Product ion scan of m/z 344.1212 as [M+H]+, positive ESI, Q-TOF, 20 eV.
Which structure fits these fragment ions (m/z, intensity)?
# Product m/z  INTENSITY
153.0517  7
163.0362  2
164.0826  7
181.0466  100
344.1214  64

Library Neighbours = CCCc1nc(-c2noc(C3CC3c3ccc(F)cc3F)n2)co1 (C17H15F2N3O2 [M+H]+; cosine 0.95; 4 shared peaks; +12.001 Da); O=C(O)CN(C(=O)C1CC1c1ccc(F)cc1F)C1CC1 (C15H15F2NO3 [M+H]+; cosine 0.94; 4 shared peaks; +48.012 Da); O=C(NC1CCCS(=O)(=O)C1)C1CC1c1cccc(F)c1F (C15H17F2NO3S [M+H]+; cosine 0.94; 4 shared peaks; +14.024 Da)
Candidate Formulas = C12H21Cl2F2N5 (-0.8 ppm), C18H15F2N3O2 (+2.0 ppm), C11H26N3O3PS2 (-4.1 ppm); 72 CHNOPSFCl formulas within 10 ppm
Formula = C18H15F2N3O2
Fragments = 153.0517 C9H7F2+
Smiles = Fc1cc(F)ccc1C1CC1c1nc(-c2coc(C3CCC3)n2)no1
